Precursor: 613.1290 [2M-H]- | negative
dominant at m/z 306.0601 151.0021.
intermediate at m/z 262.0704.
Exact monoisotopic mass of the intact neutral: 307.0678
Formula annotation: C15H14FNO3S
Number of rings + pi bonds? 9
Predicted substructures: carboxylic acid, amide, benzene ring, piperidine, thiophene, aryl fluoride
Candidate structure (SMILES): O=C(O)C1CCCN(C(=O)c2cc3cc(F)ccc3s2)C1
Instrument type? Bruker timsTOF Pro 2
Collision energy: stepped 20/40/60 eV
Collision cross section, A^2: 245.0
